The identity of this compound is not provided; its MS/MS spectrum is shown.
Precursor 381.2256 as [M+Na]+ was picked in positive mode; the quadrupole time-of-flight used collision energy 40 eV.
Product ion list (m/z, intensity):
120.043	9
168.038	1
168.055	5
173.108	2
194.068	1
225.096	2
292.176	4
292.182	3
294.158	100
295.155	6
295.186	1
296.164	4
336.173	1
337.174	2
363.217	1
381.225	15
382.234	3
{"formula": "C20H30N4O2", "rdbe": "8", "smiles": "CCCn1c(CN2CCCC(O)(CC(=O)N(C)C)C2)nc2ccccc21"}
